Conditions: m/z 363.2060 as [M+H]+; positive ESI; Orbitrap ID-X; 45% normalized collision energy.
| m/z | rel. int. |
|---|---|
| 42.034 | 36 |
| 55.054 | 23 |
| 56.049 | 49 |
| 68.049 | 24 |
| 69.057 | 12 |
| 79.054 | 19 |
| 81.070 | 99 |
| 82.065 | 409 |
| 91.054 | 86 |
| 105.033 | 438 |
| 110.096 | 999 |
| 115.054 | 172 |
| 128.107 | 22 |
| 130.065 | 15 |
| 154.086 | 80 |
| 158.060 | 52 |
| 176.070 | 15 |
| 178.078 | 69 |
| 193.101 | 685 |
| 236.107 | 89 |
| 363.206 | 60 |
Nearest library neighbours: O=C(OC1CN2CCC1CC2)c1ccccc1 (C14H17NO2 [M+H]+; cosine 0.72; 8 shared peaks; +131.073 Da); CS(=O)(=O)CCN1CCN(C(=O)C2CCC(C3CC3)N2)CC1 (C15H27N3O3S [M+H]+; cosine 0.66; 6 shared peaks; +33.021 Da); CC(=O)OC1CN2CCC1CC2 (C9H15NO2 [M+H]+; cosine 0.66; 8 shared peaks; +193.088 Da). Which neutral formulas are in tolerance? C15H27F5N2O2 (-1.5 ppm), C23H26N2O2 (-1.9 ppm), C14H28FN6O2P (-2.3 ppm); 21 CHNOPSFCl formulas within 5 ppm. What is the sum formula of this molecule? C23H26N2O2. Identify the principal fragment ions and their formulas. 236.107 C16H14NO+; 193.101 C15H13+; 154.086 C8H12NO2+; 115.054 C9H7+; 110.096 C7H12N+; 91.054 C7H7+; 82.065 C5H8N+; 81.070 C6H9+. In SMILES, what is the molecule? C1CN(C(=O)OC2CN3CCC2CC3)C(c2ccccc2)c2ccccc21. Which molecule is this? Solifenacin.
